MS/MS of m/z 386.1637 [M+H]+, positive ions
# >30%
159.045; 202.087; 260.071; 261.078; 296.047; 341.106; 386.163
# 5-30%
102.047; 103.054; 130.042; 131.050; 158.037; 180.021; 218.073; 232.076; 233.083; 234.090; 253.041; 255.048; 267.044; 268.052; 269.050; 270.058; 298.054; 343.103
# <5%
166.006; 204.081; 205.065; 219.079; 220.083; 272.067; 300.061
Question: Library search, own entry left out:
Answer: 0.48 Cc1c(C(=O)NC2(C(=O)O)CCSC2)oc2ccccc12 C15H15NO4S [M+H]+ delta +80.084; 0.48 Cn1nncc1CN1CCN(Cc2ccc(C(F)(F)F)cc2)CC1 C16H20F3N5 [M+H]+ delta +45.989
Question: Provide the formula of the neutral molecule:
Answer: C21H24ClN3O2
Question: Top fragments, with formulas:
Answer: 341.106 C19H18ClN2O2+; 260.071 C17H10NO2+; 159.045 C10H7O2+
Question: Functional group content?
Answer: amide; tertiary amine; benzene ring; furan; aryl chloride
Question: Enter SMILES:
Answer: CN(C)Cc1ccc(NC(=O)c2oc3ccccc3c2CN(C)C)cc1Cl
Question: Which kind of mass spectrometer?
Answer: Bruker timsTOF Pro 2
Question: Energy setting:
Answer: 20/40/60 eV combined
Question: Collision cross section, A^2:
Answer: 204.0
